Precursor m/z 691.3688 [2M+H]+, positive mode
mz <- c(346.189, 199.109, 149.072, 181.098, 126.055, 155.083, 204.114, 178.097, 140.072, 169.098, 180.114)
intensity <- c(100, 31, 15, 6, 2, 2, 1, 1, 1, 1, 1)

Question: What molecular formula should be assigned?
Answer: C17H23N5O3
Question: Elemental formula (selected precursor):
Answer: C34H47N10O6+
Question: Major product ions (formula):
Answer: 346.189 C17H24N5O3+; 181.098 C9H13N2O2+; 149.072 C8H9N2O+
Question: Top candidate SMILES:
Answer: CNC(=O)C1CC(=O)N(C2CN(C(=O)c3cnn(CC4CC4)c3)C2)C1
Question: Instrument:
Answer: Bruker timsTOF Pro 2
Question: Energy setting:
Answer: stepped 20/40/60 eV
Question: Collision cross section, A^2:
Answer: 262.7
